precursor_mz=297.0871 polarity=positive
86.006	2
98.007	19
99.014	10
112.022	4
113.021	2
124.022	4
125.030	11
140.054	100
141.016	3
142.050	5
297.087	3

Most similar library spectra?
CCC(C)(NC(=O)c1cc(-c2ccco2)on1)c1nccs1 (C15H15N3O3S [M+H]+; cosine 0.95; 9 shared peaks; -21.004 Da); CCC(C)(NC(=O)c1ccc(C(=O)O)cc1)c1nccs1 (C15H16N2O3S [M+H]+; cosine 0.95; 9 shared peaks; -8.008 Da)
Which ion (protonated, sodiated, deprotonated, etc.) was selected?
[M+H]+
Which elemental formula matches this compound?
C14H14F2N2OS
Deduced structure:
CCC(C)(NC(=O)c1cc(F)ccc1F)c1nccs1
MS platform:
Bruker timsTOF Pro 2
CE:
stepped 20/40/60 eV
Collision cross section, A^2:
161.6
